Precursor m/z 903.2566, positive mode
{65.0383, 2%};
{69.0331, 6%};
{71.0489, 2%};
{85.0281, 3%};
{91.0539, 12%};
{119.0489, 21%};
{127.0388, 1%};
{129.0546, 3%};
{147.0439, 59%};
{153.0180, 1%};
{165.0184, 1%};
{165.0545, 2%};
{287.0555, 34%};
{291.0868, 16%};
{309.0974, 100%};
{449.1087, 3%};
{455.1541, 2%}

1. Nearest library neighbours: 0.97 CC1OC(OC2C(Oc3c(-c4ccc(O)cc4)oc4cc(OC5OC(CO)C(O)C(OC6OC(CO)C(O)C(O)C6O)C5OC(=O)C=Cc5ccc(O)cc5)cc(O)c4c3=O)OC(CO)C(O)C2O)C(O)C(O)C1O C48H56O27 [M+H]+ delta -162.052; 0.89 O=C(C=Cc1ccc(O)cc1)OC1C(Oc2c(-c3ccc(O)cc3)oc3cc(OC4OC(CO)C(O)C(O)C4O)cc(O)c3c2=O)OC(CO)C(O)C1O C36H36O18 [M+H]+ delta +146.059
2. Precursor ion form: [M+H]+
3. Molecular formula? C42H46O22
4. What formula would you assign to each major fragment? 309.0974 C15H17O7+; 291.0868 C15H15O6+; 287.0555 C15H11O6+; 147.0439 C9H7O2+; 119.0489 C8H7O+
5. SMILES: CC1OC(OC2C(Oc3c(-c4ccc(O)cc4)oc4cc(OC5OC(CO)C(O)C(O)C5OC(=O)C=Cc5ccc(O)cc5)cc(O)c4c3=O)OC(CO)C(O)C2O)C(O)C(O)C1O
6. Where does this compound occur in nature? Allium ursinum
7. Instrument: Orbitrap ID-X
8. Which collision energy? merged NCE 15/20/60
